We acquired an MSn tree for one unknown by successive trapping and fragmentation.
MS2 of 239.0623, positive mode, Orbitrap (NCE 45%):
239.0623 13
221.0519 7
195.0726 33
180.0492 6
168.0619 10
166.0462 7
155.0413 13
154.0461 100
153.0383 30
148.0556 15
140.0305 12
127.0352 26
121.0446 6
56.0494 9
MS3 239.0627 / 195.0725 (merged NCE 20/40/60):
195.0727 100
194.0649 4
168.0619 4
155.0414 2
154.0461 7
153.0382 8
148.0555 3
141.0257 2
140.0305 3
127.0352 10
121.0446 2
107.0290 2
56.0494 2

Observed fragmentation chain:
C11H9F2N2O2+, minus CO2 gives C10H9F2N2+
Selected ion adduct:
[M+H]+
Molecular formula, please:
C11H8F2N2O2
Suggested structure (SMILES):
c1(F)ccc(-n2ncc(C(=O)O)c2C)c(F)c1
